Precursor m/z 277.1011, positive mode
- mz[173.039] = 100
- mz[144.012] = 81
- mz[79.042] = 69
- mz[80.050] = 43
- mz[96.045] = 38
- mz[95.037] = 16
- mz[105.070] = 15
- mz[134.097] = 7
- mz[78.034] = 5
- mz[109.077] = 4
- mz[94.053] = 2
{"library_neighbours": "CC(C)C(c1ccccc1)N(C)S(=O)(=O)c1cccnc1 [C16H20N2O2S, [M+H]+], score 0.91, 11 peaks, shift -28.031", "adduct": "[M+H]+", "formula": "C14H16N2O2S", "precursor_ion": "C14H17N2O2S+", "fragments": "144.012 C5H6NO2S+, 80.050 C5H6N+, 79.042 C5H5N+", "smiles": "CC(c1ccccc1)N(C)S(=O)(=O)c1cccnc1", "instrument": "Bruker timsTOF Pro 2", "collision_energy": "40 eV", "ccs": "157.6"}
